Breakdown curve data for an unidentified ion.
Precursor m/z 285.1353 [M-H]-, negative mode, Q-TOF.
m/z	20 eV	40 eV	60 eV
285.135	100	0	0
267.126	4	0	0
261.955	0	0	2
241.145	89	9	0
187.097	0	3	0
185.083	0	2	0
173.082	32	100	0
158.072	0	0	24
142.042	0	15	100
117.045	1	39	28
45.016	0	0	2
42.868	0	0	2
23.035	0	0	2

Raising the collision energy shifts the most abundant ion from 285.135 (C15H17N4O2-) to 142.042 (C8H4N3-).
fragments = 241.145 C14H17N4-, 173.082 C9H9N4-, 158.072 C9H8N3-, 142.042 C8H4N3-
formula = C15H18N4O2
smiles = CNc1nc(N2CCCC(C(=O)O)C2)nc2ccccc12
